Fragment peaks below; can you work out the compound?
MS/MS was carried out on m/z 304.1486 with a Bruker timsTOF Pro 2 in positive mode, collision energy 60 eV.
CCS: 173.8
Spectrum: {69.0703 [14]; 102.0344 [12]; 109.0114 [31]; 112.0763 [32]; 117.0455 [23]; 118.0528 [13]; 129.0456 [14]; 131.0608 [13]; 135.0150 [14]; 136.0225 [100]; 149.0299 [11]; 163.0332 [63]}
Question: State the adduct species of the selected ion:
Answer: [M+H]+
Question: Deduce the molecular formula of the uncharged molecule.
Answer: C16H21N3OS
Question: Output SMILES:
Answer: CC(C)NC(=O)C1CCN(c2snc3ccccc23)CC1
Question: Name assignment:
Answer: 1-(2,1-benzothiazol-3-yl)-N-(propan-2-yl)piperidine-4-carboxamide
